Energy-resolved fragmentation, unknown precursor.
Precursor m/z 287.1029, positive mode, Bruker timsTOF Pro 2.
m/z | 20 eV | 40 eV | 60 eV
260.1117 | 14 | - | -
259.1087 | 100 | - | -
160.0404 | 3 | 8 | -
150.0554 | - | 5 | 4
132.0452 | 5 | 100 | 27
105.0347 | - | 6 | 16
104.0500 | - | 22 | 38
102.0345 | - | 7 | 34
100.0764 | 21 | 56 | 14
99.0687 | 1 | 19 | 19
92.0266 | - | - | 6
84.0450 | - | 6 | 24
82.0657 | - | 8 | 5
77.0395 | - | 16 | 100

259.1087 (C14H15N2O3+) is most intense at low collision energy but is overtaken by 77.0395 (C6H5+) at high collision energy.
Adduct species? [M+H-NH3]+. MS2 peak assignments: 259.1087 C14H15N2O3+, 132.0452 C8H6NO+, 104.0500 C7H6N+, 102.0345 C7H4N+, 100.0764 C5H10NO+, 99.0687 C5H9NO+, 84.0450 C4H6NO+, 77.0395 C6H5+. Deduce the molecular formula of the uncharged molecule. C15H17N3O4. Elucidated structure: CC1OCCN(C(=O)Cc2noc3ccccc23)C1C(N)=O. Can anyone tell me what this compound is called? (2R,3S)-4-[2-(1,2-benzoxazol-3-yl)acetyl]-2-methylmorpholine-3-carboxamide.
